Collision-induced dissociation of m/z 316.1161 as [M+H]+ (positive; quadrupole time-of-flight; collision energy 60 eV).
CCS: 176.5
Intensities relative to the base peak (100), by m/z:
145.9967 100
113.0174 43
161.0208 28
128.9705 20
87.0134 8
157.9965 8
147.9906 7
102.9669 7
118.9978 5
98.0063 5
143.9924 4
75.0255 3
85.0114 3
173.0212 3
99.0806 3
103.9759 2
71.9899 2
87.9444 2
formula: C13H21N3O2S2
smiles: CC(C)(C)CC(=O)NCC(=O)Nc1nc(C)c(SC)s1
